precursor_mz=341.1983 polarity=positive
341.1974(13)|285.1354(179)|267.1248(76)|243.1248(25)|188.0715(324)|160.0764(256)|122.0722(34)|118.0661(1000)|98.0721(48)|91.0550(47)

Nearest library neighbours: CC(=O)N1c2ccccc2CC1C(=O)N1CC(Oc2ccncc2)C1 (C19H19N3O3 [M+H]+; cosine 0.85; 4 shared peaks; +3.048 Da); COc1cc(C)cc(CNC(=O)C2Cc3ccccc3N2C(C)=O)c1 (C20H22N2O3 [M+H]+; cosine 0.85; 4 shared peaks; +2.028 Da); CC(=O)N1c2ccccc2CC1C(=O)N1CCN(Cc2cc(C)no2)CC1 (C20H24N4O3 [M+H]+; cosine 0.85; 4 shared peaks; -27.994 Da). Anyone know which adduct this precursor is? [M+H]+. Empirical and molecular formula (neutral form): C19H24N4O2. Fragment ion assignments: 285.1354 C15H17N4O2+; 267.1248 C15H15N4O+; 188.0715 C11H10NO2+; 160.0764 C10H10NO+; 118.0661 C8H8N+. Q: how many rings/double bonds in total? 10. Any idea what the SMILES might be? CC(=O)N1c2ccccc2CC1C(=O)Nc1cc(C)nn1C(C)(C)C. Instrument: Bruker timsTOF Pro 2. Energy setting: 20/40/60 eV combined. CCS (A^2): 184.7.
